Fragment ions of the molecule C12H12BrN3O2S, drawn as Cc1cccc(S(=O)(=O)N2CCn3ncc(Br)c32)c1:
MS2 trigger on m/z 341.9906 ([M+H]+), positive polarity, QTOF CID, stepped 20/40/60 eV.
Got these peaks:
#m/z (Th), rel_int
107.048, 7
131.945, 11
158.955, 9
159.963, 24
185.967, 100
186.974, 61
341.991, 51
Collision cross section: 165.2
